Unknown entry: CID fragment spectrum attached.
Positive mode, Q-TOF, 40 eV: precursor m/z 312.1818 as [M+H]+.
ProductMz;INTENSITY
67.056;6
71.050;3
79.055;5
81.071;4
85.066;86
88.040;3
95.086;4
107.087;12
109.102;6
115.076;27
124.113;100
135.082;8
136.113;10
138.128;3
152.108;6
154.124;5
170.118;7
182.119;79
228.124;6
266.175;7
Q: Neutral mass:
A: 311.1733
Q: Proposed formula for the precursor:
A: C16H26NO5+
Q: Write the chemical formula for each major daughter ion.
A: 266.175 C15H24NO3+, 182.119 C10H16NO2+, 136.113 C9H14N+, 135.082 C9H11O+, 124.113 C8H14N+, 115.076 C6H11O2+, 107.087 C8H11+, 85.066 C5H9O+
Q: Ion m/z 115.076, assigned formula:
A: C6H11O2+
Q: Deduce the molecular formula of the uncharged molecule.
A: C16H25NO5
Q: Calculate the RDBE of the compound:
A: 5
Q: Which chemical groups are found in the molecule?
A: carboxylic acid, amide, pyrrolidine
Q: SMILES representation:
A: O=C(O)C1CC2CCCCC2N1C(=O)COCC1CCCO1
